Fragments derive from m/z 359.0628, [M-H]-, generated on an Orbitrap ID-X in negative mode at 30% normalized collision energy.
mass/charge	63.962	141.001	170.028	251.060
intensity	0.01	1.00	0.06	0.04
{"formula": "C13H14F2N4O4S", "smiles": "CN(Cc1ncnn1CC(F)F)S(=O)(=O)c1ccc(C(=O)O)cc1"}
